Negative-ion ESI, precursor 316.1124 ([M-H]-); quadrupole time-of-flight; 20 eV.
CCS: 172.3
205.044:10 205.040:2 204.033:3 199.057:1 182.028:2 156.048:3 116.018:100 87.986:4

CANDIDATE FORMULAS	C16H19N3O2S (-0.4 ppm), C17H20NO3P (+5.0 ppm), C18H17F2NO2 (-9.6 ppm); 50 CHNOPSFCl formulas within 10 ppm
FORMULA	C16H19N3O2S
SMILES	C=CCNC(=O)C(C)SCc1nc(-c2ccccc2C)no1
